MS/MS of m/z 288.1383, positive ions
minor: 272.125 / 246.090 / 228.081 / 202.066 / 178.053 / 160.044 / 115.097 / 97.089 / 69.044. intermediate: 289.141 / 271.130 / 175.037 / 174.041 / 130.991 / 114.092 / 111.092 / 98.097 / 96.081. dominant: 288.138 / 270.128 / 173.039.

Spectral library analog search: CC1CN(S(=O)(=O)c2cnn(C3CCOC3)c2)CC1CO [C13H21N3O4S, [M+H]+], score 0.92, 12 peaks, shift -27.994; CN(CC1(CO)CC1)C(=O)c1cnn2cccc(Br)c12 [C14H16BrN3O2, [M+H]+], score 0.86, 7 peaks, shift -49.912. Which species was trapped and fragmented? [M+H]+. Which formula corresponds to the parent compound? C12H21N3O3S. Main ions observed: 270.128 C12H20N3O2S+; 173.039 C6H9N2O2S+; 130.991 C3H3N2O2S+. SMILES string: CC1CN(S(=O)(=O)c2cnn(C(C)C)c2)CC1CO. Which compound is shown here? [(3S,4S)-4-methyl-1-{[1-(propan-2-yl)-1H-pyrazol-4-yl]sulfonyl}pyrrolidin-3-yl]methanol. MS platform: Bruker timsTOF Pro 2. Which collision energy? 20 eV. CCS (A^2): 163.5.
